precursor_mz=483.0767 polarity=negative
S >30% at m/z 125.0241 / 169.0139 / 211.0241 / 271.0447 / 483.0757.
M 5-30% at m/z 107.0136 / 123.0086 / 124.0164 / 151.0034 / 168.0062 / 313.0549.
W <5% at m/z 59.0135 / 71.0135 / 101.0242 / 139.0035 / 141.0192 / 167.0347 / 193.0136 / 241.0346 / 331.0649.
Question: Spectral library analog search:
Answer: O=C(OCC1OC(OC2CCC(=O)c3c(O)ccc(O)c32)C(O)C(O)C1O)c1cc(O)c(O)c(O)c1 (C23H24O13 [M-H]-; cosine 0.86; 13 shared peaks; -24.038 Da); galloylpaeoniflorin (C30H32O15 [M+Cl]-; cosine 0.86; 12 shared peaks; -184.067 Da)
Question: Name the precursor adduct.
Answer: [M-H]-
Question: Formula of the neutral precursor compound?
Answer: C20H20O14
Question: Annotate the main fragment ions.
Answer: 271.0447 C11H11O8-; 211.0241 C9H7O6-; 169.0139 C7H5O5-; 168.0062 C7H4O5-; 125.0241 C6H5O3-
Question: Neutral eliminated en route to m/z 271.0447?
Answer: C9H8O6
Question: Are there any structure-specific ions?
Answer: 169.0139 = gallate
Question: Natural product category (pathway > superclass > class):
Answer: Shikimates and Phenylpropanoids / Phenolic acids (C6-C1) / Gallotannins
Question: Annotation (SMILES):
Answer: C1(O)C(O)C(COC(=O)c2cc(O)c(O)c(O)c2)OC(OC(=O)c2cc(O)c(O)c(O)c2)C1O
Question: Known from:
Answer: Phyllanthus emblica, Terminalia chebula, Vachellia tortilis and others
Question: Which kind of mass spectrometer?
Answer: Orbitrap ID-X
Question: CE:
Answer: NCE 20/45/60 merged
